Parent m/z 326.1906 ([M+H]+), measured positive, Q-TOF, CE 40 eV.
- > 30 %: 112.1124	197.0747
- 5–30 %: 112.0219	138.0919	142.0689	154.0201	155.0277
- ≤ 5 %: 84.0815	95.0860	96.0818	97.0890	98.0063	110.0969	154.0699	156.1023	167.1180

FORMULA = C16H27N3O2S
SMILES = CC(C)Cc1ncc(CNC(=O)N2CCCC2C(C)(C)O)s1
NAME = 2-(2-hydroxypropan-2-yl)-N-{[2-(2-methylpropyl)-1,3-thiazol-5-yl]methyl}pyrrolidine-1-carboxamide
